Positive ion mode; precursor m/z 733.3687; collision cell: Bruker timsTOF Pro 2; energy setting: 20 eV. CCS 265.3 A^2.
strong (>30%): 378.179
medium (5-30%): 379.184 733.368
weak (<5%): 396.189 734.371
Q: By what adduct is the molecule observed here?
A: [2M+Na]+
Q: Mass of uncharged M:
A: 355.1896
Q: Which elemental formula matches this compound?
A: C20H25N3O3
Q: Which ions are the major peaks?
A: 378.179 C20H25N3NaO3+
Q: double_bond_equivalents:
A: 10
